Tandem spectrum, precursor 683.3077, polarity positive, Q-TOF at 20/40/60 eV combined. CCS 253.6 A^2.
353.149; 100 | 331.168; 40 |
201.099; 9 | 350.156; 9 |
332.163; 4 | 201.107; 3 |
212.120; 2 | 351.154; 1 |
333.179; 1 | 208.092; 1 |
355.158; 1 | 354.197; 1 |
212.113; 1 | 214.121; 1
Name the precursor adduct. [2M+Na]+. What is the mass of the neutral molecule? 330.1593. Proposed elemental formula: C19H18N6. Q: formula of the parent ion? C38H36N12Na+. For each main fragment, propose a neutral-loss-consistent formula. 353.149 C19H18N6Na+. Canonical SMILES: c1(Cc2ccccc2)nnc2n1CC(Nc1ncccc1C#N)CC2. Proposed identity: 2-({3-benzyl-5H,6H,7H,8H-[1,2,4]triazolo[4,3-a]pyridin-6-yl}amino)pyridine-3-carbonitrile.
